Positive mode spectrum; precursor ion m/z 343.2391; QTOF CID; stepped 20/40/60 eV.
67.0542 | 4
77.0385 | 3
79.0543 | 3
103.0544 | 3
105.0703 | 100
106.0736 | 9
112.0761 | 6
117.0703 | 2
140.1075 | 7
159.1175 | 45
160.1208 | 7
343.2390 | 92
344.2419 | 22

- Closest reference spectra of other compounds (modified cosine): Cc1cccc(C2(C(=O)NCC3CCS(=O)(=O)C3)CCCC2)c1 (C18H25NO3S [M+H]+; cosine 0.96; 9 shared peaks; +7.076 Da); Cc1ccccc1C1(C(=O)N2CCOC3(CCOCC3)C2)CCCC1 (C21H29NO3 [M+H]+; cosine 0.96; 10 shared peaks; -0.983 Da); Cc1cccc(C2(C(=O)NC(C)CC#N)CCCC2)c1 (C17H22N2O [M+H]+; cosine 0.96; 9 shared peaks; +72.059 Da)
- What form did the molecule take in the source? [M+H]+
- Formula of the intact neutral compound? C21H30N2O2
- Ion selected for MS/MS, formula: C21H31N2O2+
- Functional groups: amide; tertiary amine; benzene ring; morpholine
- Best-matching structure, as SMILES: Cc1ccccc1C1(C(=O)NCC2(N3CCOCC3)CC2)CCCC1
- Name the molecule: 1-(2-methylphenyl)-N-{[1-(morpholin-4-yl)cyclopropyl]methyl}cyclopentane-1-carboxamide
